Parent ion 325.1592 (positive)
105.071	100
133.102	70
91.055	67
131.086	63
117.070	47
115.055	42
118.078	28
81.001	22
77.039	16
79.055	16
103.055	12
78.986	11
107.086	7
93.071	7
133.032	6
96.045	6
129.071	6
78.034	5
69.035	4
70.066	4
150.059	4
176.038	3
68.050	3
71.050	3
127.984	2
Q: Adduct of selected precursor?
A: [M+H]+
Q: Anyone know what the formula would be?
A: C16H24N2O3S
Q: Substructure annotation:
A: sulfone; urea; benzene ring; pyrrolidine
Q: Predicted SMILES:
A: Cc1cccc(C)c1C(C)NC(=O)N1CCC(S(C)(=O)=O)C1
Q: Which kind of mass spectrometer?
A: Bruker timsTOF Pro 2
Q: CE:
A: 60 eV
Q: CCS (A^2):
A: 174.4
